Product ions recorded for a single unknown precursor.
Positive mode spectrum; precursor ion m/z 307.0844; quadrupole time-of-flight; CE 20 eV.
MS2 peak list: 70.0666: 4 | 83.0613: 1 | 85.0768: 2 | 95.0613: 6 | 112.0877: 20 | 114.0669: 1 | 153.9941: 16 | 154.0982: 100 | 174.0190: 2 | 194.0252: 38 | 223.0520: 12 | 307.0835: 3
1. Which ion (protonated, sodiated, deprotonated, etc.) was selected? [M+H]+
2. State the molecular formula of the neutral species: C11H13F3N4OS
3. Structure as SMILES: o1nc(CNC(CC)c2nc(C(F)(F)F)cs2)nc1C
